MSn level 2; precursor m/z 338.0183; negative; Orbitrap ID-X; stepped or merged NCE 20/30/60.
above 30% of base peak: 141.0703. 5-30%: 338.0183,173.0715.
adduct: [M-H]-
formula: C18H14BrNO
precursor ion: C18H13BrNO-
name: N-(3-bromophenyl)-2-(2-naphthyl)acetamide
smiles: O=C(Cc1ccc2ccccc2c1)Nc1cccc(Br)c1
